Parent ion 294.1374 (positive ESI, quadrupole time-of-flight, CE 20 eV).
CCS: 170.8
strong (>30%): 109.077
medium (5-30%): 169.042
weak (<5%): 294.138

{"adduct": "[M+H]+", "candidate_formulas": "C8H19F4N5S (+1.3 ppm), C15H20ClN3O (+2.2 ppm), C14H25Cl2NO (-4.1 ppm), C8H14F3N9 (-7.9 ppm), C16H15N5O (+8.4 ppm); 24 CHNOPSFCl formulas within 10 ppm", "formula": "C15H20ClN3O", "fragments": "169.042 C9H10ClO+; 109.077 C6H9N2+", "rdbe": "7", "smiles": "COCC(NCc1nn(C)cc1C)c1ccc(Cl)cc1"}
